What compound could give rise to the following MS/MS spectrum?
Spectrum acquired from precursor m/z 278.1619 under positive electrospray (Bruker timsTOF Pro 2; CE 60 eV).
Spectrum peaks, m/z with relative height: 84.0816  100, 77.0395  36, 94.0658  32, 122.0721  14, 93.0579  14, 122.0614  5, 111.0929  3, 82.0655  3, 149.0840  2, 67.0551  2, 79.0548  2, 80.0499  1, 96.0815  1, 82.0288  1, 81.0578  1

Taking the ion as [M+H]+, the neutral mass is 278.1619 - 1.0073 = 277.1546 Da.
Mass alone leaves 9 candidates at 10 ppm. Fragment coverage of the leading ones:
C10H20FN5O3 -1.4 ppm, 100%
C13H19N5O2 +2.7 ppm, 100%
C11H24N3O3P -3.3 ppm, 75%
C8H20ClN9 +5.8 ppm, 77%
Tie-break: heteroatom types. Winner C13H19N5O2 (+2.7 ppm, RDBE 7); runner-up C10H20FN5O3 needs more element kinds.
Proposed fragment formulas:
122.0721 C6H8N3+, loss of C7H12N2O2
122.0614 C7H8NO+, loss of C6H12N4O
94.0658 C6H8N+, loss of C7H12N4O2
93.0579 C6H7N+, loss of C7H13N4O2
84.0816 C5H10N+, loss of C8H10N4O2
77.0395 C6H5+, loss of C7H15N5O2
The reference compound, O=C(NC1CCCCNC1=O)C1CCc2[nH]nnc2C1, has the formula C13H19N5O2.
